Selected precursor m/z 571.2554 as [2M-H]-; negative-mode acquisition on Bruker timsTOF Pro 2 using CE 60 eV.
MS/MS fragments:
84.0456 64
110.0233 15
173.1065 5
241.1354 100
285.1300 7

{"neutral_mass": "286.1317", "formula": "C16H18N2O3", "groups": "carboxylic acid, amide, benzene ring, indole", "smiles": "O=C(O)C1CC1C(=O)NCCc1c[nH]c2cccc(C)c12"}
